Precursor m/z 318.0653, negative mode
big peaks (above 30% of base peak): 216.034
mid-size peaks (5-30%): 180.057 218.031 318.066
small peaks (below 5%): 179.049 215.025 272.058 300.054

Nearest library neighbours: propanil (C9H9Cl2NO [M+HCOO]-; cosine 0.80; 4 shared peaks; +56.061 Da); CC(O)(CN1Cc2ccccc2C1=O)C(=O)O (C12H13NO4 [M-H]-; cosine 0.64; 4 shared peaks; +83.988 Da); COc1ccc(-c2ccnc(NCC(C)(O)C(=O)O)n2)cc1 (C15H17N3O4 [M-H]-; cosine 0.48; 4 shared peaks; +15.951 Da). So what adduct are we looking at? [M-H]-. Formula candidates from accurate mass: C15H14ClN3O3 (+0.7 ppm), C9H15F2NO9 (+3.4 ppm), C10H20ClFNO5P (-8.1 ppm), C13H13ClF3N3O (+8.3 ppm), C11H18N3O4PS (-9.4 ppm); 67 CHNOPSFCl formulas within 10 ppm. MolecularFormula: C15H14ClN3O3. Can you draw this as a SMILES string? Cc1cc(Cl)c2ncc(C#N)c(NCC(C)(O)C(=O)O)c2c1. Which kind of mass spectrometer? Bruker timsTOF Pro 2. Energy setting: 20/40/60 eV combined. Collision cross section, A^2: 172.4.
